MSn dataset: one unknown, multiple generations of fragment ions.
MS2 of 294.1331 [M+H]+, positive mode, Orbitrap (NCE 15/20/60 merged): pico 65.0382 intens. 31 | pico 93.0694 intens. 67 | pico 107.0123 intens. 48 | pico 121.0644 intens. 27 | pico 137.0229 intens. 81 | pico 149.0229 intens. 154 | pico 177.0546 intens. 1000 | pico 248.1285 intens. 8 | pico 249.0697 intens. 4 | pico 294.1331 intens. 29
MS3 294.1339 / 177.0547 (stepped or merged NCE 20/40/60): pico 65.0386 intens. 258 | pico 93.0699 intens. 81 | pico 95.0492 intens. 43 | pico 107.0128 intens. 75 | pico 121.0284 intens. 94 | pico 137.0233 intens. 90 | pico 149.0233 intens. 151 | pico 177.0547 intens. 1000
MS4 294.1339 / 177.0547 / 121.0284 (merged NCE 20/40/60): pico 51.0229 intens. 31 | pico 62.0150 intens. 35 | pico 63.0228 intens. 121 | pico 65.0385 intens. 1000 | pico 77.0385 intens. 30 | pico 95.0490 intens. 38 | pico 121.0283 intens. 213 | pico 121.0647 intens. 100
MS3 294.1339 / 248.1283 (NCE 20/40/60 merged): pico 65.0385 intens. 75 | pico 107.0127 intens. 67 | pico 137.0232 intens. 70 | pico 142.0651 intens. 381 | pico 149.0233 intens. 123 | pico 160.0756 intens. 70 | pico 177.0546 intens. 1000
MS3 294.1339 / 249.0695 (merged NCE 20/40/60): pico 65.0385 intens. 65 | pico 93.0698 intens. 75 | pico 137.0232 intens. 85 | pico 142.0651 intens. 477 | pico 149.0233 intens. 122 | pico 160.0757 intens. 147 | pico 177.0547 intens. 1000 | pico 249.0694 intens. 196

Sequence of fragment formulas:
C15H20NO5+, minus C5H11NO2 gives C10H9O3+, minus C3H4O gives C7H5O2+
C15H20NO5+, minus CH2O2 gives C14H18NO3+
FORMULA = C15H19NO5
SMILES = CC(C)C(NC(=O)c1ccc2c(c1)OCCCO2)C(=O)O
